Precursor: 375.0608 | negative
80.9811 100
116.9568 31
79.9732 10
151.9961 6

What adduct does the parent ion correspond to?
[M-H]-
Candidate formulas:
C15H21ClN2O3S2 (-0.4 ppm), C14H18F5O2PS (-1.2 ppm), C11H21ClN2O8S (-7.0 ppm); 178 CHNOPSFCl formulas within 10 ppm
Candidate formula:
C15H21ClN2O3S2
MS2 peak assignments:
116.9568 C4H2ClS-, 80.9811 C4HS-, 79.9732 C4S-
Best-matching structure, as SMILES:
CN(CC(=O)NCCC1=CCCCC1)S(=O)(=O)c1ccc(Cl)s1
Which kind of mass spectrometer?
Bruker timsTOF Pro 2
Collision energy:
60 eV
Collision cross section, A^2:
185.9
